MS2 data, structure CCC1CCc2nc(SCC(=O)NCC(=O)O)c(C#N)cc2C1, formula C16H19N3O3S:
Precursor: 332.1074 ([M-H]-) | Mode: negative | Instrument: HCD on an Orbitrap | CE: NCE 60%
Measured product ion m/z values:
90.9852 <100>
217.0793 <38>
231.0950 <33> = C13H15N2S-
74.0241 <18> = C2H4NO2-
185.1075 <13>
201.1026 <12>
46.9955 <11> = CH3S-
240.1133 <9>
100.0033 <9>
212.1188 <8>
70.0291 <7>
41.9980 <5> = CNO-
214.1342 <4>
